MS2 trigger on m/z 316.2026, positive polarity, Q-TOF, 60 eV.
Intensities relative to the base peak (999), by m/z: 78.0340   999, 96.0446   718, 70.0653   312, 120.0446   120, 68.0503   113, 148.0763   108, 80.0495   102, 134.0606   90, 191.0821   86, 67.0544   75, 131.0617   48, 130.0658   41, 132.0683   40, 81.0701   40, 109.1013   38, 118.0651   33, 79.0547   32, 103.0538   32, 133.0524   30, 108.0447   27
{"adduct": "[M+H]+", "neutral_mass": "315.1947", "precursor_ion": "C18H26N3O2+", "fragments": "120.0446 C7H6NO+; 96.0446 C5H6NO+; 78.0340 C5H4N+; 70.0653 C4H8N+; 68.0503 C4H6N+", "diagnostic_ions": "70.0653 = pyrrolinium (proline/pyrrolidine immonium)", "formula": "C18H25N3O2", "rdbe": "8", "groups": "urea, pyridine, pyrrolidine", "smiles": "O(c1ccccn1)C1CCN(C(=O)NC2CC23CCCCC3)C1"}
